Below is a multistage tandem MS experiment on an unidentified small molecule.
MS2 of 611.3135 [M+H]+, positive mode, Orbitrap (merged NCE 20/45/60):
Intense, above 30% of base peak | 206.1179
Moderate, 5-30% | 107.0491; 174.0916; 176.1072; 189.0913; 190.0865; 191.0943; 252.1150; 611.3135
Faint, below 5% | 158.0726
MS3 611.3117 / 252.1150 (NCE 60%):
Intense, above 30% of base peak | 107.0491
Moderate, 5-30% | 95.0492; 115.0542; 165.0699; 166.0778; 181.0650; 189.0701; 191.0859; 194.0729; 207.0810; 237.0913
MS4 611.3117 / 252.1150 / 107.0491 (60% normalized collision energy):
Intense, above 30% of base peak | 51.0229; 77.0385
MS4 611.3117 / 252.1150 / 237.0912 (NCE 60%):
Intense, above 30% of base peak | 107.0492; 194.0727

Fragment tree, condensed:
C37H43N2O6+, minus C20H27N2O4 gives C17H16O2+, minus C10H9O gives C7H7O+
C37H43N2O6+, minus C20H27N2O4 gives C17H16O2+, minus CH3 gives C16H13O2+
FORMULA	C37H42N2O6
SMILES	COc1cc2c(cc1OC)C(Cc1ccc(O)c(Oc3cc4c(cc3OC)CCN(C)C4Cc3ccc(O)cc3)c1)N(C)CC2
NAME	Liensinine
